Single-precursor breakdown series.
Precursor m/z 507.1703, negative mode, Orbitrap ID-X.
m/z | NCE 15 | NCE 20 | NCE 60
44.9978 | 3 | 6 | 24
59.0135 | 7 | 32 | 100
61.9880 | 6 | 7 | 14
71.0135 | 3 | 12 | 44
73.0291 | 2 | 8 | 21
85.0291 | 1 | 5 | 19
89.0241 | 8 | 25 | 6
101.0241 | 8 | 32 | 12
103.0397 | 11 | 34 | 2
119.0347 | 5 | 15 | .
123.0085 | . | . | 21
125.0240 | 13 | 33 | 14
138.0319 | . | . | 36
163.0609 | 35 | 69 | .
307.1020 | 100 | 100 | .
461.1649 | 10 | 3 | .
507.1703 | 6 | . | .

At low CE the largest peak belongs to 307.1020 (C12H19O9-); by high CE, 59.0135 (C2H3O2-) is largest.
Q: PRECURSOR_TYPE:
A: [M+HCOO]-
Q: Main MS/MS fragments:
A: 307.1020 C12H19O9-; 163.0609 C6H11O5-; 138.0319 C7H6O3-; 125.0240 C6H5O3-; 123.0085 C6H3O3-; 119.0347 C4H7O4-; 103.0397 C4H7O3-; 101.0241 C4H5O3-
Q: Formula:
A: C20H30O12
Q: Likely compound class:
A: Organooxygen compounds / Carbohydrates and carbohydrate conjugates
Q: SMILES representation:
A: COc1ccc(OC2OC(COC3OC(C)C(O)C(O)C3O)C(O)C(O)C2O)cc1OC
